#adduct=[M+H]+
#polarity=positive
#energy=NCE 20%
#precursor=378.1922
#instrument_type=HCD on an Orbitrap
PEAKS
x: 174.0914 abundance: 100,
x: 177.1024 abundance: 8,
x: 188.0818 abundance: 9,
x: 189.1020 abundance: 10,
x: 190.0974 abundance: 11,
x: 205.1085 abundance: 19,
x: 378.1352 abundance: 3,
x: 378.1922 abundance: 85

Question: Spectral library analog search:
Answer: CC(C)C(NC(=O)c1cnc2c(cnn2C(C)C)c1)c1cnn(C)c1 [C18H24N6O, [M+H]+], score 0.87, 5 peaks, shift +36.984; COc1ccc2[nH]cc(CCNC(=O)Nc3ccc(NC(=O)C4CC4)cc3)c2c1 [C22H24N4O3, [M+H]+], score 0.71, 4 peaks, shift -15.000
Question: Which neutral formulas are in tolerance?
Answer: C21H23N5O2 (-0.7 ppm), C14H28F4N3O2P (-1.6 ppm), C10H26ClF2N9O2 (-4.5 ppm); 29 CHNOPSFCl formulas within 5 ppm
Question: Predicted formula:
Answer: C21H23N5O2
Question: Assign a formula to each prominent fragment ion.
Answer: 205.1085 C10H13N4O+, 190.0974 C10H12N3O+, 189.1020 C11H13N2O+, 188.0818 C10H10N3O+, 174.0914 C11H12NO+
Question: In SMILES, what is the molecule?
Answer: N(C(=O)c1cc2c(C)nn(C)c2nc1C)C(C)c1ccc2c(c1)CCC(=O)N2
